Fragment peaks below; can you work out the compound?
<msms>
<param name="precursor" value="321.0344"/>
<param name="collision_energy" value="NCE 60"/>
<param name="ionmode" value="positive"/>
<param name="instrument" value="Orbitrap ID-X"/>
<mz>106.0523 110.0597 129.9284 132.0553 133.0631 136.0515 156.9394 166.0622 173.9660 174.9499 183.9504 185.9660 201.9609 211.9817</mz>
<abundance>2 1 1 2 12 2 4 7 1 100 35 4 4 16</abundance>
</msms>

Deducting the [M+H]+ adduct from the precursor gives 321.0344 - 1.0073 = 320.0271 Da.
Allowing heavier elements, C13H13BrN4O fits at -0.5 ppm (RDBE 9).
Consistent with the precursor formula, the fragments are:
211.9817 C7H7BrN3+, loss of C6H7NO
185.9660 C5H5BrN3+, loss of C8H9NO
183.9504 C5H3BrN3+, loss of C8H11NO
156.9394 C4H2BrN2+, loss of C9H12N2O
133.0631 C7H7N3+, loss of C6H7BrNO
Likely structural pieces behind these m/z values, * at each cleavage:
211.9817 *C1CN(c2ncc(Br)cn2)C1
156.9394 *c1ncc(Br)cn1
133.0631 *c1cnc(N2CC(*)C2)nc1
Structure: Brc1cnc(N2CC(Oc3ccnc(C)c3)C2)nc1 (C13H13BrN4O).
